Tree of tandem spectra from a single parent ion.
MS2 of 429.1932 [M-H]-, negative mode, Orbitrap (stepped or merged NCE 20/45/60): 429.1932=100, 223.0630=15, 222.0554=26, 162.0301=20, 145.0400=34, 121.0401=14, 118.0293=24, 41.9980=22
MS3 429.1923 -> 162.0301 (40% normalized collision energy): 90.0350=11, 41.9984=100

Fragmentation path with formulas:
C25H25N4O3- -(C18H21NO)-> C7H4N3O2-
Q: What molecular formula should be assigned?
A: C25H26N4O3
Q: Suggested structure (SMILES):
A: CCCCCOc1ccc(C2Nc3ccccc3C(=O)N2NC(=O)c2ccncc2)cc1
